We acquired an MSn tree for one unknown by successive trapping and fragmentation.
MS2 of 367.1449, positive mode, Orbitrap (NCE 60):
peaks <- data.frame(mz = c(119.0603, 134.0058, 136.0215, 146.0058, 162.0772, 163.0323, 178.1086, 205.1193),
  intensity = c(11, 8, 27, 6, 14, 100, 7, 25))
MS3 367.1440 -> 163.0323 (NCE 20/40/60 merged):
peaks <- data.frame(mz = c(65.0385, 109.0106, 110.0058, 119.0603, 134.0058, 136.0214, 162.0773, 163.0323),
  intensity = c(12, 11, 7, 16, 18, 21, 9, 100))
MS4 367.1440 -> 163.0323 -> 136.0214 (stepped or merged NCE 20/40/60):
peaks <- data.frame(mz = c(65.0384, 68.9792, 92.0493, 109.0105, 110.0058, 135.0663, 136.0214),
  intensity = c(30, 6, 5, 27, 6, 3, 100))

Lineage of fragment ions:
C17H19N8S+ -(C9H12N6)-> C8H7N2S+ -(CHN)-> C7H6NS+
Ion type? [M+H]+
Suggest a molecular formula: C17H18N8S
Predicted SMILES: c1csc(-c2[nH]ncc2CN2CCN(c3cnn4cnnc4c3)CC2)c1
Structure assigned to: 1-{[3-(THIOPHEN-2-YL)-1H-PYRAZOL-4-YL]METHYL}-4-{[1,2,4]TRIAZOLO[4,3-B]PYRIDAZIN-7-YL}PIPERAZINE
